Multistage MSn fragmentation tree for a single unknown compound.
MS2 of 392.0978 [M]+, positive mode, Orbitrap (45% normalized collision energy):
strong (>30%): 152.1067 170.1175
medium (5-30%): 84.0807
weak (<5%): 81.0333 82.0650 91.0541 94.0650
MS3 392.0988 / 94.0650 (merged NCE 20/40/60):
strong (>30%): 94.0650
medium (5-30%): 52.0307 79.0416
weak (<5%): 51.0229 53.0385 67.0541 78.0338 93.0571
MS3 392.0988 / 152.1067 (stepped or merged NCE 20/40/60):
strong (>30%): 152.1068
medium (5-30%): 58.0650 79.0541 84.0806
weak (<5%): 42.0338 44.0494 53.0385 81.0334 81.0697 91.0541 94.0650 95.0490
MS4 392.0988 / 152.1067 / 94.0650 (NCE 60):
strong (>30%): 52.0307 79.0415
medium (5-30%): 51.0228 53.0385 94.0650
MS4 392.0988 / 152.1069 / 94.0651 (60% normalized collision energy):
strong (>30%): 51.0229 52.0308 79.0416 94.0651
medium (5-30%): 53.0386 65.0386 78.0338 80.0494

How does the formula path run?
C19H22NO4S2+, minus C13H14O4S2 gives C6H8N+
C19H22NO4S2+, minus C10H8O3S2 gives C9H14NO+, minus C3H6O gives C6H8N+
C19H22NO4S2+, minus C10H8O3S2 gives C9H14NO+, minus C3H6O gives C6H8N+
{"formula": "C19H22NO4S2+", "smiles": "C[N+]1(C)C2CC(OC(=O)C(O)(c3cccs3)c3cccs3)CC1C1OC12", "name": "Tiotropium"}
